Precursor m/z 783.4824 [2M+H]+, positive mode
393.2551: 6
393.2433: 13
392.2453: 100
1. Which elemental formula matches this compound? C23H29N5O
2. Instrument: Bruker timsTOF Pro 2
3. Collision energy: 20 eV
4. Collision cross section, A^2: 279.7
